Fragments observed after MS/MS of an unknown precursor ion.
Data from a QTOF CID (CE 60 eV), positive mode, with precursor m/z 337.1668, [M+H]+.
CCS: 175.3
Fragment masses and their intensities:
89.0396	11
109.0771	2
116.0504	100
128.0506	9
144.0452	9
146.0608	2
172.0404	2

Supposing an [M+H]+ ion, M works out to 337.1668 - 1.0073 = 336.1595 Da.
43 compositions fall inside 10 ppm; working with C19H20N4O2 (+2.7 ppm; RDBE 12).
Sub-formulas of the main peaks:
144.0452 C9H6NO+, loss of C10H15N3O
128.0506 C9H6N+, loss of C10H15N3O2
116.0504 C8H6N+, loss of C11H15N3O2
Fragmentation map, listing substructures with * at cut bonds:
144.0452 *c1cc(O)nc2ccccc12
128.0506 *c1cc(*)c2ccccc2n1
Formula C19H20N4O2 - structure Cn1nccc1C1CCN(C(=O)c2cc(O)nc3ccccc23)CC1.
